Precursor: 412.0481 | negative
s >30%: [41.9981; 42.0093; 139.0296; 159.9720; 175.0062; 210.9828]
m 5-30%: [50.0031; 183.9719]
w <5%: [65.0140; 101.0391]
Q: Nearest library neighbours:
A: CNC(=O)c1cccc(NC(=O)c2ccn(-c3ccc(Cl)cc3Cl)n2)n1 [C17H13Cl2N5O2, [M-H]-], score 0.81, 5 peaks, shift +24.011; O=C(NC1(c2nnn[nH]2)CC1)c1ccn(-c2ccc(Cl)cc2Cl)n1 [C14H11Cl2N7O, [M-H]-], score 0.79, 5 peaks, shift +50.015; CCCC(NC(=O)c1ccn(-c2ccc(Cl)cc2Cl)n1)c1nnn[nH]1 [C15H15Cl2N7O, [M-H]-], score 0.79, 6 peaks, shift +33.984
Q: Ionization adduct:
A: [M-H]-
Q: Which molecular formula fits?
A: C18H13Cl2N7O
Q: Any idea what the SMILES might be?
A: n1n[nH]nc1C(NC(=O)c1ccn(-c2ccc(Cl)cc2Cl)n1)c1ccccc1
Q: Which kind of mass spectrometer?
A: Orbitrap ID-X
Q: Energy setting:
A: NCE 60%
